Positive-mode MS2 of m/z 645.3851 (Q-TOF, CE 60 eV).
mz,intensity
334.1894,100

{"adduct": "[2M+Na]+", "formula": "C19H25N3O", "precursor_ion": "C38H50N6NaO2+"}
